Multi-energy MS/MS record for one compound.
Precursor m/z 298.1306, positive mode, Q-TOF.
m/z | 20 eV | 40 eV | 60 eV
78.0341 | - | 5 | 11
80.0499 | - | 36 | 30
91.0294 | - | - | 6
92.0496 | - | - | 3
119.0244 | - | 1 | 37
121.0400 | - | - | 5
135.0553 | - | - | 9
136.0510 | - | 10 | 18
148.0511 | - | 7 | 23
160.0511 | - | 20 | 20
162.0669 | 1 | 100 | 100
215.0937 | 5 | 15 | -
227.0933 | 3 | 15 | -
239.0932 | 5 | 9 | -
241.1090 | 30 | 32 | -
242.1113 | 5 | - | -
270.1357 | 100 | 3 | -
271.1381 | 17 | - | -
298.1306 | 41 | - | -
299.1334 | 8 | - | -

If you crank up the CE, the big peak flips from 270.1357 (C14H16N5O+) to 162.0669 (C8H8N3O+).
- Ionized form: [M+H]+
- MS2 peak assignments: 270.1357 C14H16N5O+; 241.1090 C13H13N4O+; 227.0933 C12H11N4O+; 215.0937 C11H11N4O+; 162.0669 C8H8N3O+; 160.0511 C8H6N3O+; 148.0511 C7H6N3O+; 136.0510 C6H6N3O+
- What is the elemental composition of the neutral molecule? C15H15N5O2
- Elucidated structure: O=C1CN(c2ccc(NC(=O)c3ccccn3)cn2)CCN1
